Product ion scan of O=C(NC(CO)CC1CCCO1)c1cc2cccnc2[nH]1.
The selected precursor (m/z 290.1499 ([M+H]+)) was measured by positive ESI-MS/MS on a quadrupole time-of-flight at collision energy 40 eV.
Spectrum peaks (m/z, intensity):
90.035 40
117.045 244
144.057 67
145.040 999
Ion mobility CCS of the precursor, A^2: 171.6
